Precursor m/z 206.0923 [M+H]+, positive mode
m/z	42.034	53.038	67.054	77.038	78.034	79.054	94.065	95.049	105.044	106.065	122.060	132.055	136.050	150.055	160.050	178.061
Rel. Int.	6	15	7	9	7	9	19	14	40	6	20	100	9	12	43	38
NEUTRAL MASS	205.0851
CANDIDATE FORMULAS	C10H11N3O2 (-0.5 ppm), C5H12ClN7 (+3.7 ppm)
FORMULA	C10H11N3O2
FRAGMENTS	178.061 C8H8N3O2+, 160.050 C8H6N3O+, 136.050 C6H6N3O+, 132.055 C7H6N3+
NEUTRAL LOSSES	C2H4 (ethylene) to 178.061
RDBE	7
SMILES	CCn1ncc2cc(C(=O)O)c(C)nc21
INSTRUMENT	Orbitrap ID-X
COLLISION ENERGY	60% (normalized)
